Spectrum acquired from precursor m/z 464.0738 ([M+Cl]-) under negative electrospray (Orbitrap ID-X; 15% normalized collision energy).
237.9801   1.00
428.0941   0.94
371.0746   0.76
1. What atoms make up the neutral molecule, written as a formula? C18H19N7O2S2
2. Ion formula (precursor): C18H19ClN7O2S2-
3. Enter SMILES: CNC(=O)NC(=O)CSc1nnc(CSc2ccc(C)nn2)n1-c1ccccc1
